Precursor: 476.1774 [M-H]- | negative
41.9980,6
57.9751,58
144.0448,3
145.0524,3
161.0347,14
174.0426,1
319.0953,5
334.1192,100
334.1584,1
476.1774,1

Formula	C25H27N5O3S
Fragments	334.1192 C19H16N3O3-; 319.0953 C18H13N3O3-; 41.9980 CNO-
Diagnostic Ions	41.9980 = cyanate
Smiles	CC(C)Cc1nnc(C(=O)Nc2cccc(C(=O)NCCc3c[nH]c4ccc(OC)cc34)c2)s1
Name	N-(3-{[2-(5-METHOXY-1H-INDOL-3-YL)ETHYL]CARBAMOYL}PHENYL)-5-(2-METHYLPROPYL)-1,3,4-THIADIAZOLE-2-CARBOXAMIDE
Instrument	Orbitrap ID-X
Collision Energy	NCE 15/20/30/60 merged
